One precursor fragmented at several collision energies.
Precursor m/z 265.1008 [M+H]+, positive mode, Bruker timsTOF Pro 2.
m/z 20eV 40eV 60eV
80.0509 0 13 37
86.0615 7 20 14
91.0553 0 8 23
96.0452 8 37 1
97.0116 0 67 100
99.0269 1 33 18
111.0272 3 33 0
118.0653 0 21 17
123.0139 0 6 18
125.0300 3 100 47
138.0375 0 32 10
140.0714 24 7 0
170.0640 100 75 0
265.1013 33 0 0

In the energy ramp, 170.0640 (C8H12NOS+) starts as the base peak and 97.0116 (C5H5S+) ends as it.
Q: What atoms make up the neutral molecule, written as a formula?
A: C13H16N2O2S
Q: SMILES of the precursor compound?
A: N#CCCCC(=O)N1CCOC(c2cccs2)C1
